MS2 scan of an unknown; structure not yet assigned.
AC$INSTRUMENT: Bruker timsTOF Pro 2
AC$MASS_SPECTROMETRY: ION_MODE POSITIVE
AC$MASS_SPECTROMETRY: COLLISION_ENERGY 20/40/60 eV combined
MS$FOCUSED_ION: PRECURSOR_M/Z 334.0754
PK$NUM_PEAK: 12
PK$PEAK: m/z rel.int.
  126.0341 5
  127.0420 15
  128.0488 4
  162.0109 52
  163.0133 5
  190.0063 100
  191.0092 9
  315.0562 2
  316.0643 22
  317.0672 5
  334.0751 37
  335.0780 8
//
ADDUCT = [M+H]+
FORMULA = C19H12ClN3O
SMILES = O=C(Nc1cccc2cccnc12)c1cc(Cl)cc2cccnc12
